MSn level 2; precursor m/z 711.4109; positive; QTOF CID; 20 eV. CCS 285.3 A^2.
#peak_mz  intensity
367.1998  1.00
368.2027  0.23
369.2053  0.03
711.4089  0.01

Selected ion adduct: [2M+Na]+. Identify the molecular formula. C20H28N2O3.
